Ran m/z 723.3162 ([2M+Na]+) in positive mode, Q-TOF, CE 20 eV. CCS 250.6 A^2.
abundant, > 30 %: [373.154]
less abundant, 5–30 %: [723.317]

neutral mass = 350.1630
formula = C21H22N2O3
